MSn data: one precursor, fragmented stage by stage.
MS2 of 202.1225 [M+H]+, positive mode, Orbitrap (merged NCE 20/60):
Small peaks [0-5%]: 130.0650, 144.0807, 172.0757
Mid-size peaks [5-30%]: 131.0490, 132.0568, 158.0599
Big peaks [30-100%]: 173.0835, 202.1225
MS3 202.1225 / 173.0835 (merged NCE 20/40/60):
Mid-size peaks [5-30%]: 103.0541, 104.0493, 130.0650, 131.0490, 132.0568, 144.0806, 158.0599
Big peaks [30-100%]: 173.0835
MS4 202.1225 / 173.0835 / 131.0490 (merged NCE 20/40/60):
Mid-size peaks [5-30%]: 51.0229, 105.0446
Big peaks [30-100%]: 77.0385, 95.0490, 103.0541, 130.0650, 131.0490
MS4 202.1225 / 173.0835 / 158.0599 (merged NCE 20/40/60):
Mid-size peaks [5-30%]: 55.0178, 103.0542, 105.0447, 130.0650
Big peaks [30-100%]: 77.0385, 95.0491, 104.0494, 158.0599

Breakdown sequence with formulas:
C13H16NO+, minus C2H5 gives C11H11NO+, minus C2H4N gives C9H7O+
C13H16NO+, minus C2H5 gives C11H11NO+, minus CH3 gives C10H8NO+
Question: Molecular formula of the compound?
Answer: C13H15NO
Question: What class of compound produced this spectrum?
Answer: Quinolines and derivatives
Question: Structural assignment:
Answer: CCCc1cc(=O)c2ccccc2n1C
Question: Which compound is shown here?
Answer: Leptomerine
